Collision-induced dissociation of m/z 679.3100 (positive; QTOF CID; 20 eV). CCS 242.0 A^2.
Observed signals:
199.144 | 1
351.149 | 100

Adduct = [2M+Na]+
Formula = C16H22F2N2O3
Groups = amide, methoxy, tertiary amine, benzene ring, pyrrolidine, aryl fluoride
Smiles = COC1CC(CN(C)C(=O)COc2ccc(F)cc2F)N(C)C1
